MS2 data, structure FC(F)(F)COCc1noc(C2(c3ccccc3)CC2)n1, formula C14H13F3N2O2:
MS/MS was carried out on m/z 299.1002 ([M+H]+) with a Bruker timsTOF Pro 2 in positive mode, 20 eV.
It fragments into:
minor (≤ 5 %): [115.055 [C9H7+]]
moderate (5–30 %): [113.021 [C3H4F3O+]; 145.065]
major (> 30 %): [117.070 [C9H9+]; 299.101 [C14H14F3N2O2+]]
CCS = 158.1
